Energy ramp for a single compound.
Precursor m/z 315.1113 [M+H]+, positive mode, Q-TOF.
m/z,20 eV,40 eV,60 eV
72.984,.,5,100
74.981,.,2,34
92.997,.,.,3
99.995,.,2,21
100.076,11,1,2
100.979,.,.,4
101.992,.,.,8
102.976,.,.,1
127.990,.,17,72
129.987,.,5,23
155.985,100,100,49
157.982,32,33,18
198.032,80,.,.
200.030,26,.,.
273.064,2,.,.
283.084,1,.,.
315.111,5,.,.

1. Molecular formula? C14H19ClN2O4
2. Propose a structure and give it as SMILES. COC(=O)CCCNC(=O)c1cnc(OC(C)C)c(Cl)c1
3. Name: methyl 4-{[5-chloro-6-(propan-2-yloxy)pyridin-3-yl]formamido}butanoate
